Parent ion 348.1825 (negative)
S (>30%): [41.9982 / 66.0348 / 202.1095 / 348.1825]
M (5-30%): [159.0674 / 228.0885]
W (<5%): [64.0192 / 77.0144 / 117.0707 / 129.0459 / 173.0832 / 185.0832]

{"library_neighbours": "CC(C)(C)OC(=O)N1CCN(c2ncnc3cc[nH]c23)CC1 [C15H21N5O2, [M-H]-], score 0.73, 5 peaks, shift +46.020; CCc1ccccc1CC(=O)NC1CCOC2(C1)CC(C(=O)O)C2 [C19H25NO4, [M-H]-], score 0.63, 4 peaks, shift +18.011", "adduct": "[M-H]-", "candidate_formulas": "C20H31NS2 (0.0 ppm), C20H23N5O (-1.4 ppm), C19H27NO5 (+2.4 ppm), C14H28ClN5O3 (+4.9 ppm); 14 CHNOPSFCl formulas within 5 ppm", "formula": "C20H23N5O", "smiles": "CCC(C(=O)NCCNc1ccc(-n2cccc2)nn1)c1ccccc1", "instrument": "Orbitrap ID-X, MSn scans merged into one pseudo-MS2", "collision_energy": "merged NCE 20/30/40/60"}
